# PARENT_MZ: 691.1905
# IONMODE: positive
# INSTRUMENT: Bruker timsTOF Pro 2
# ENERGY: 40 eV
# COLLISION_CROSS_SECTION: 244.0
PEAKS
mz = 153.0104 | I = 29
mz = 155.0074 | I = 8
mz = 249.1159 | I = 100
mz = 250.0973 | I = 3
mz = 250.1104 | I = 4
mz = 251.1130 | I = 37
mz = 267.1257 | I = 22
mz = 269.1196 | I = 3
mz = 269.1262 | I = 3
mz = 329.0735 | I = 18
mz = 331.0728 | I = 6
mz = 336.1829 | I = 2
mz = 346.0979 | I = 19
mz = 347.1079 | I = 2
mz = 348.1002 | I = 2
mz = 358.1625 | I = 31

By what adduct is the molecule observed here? [2M+H]+
Write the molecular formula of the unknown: C14H20ClN3O3S
What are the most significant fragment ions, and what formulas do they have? 267.1257 C14H20ClN2O+, 153.0104 C8H6ClO+
Structural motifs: amide, sulfonamide, benzene ring, piperidine, aryl chloride
What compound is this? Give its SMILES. C(NS(N)(=O)=O)C1CCCCN1C(=O)c1ccc(C)cc1Cl
What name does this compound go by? N-{[1-(2-chloro-4-methylbenzoyl)piperidin-2-yl]methyl}aminosulfonamide
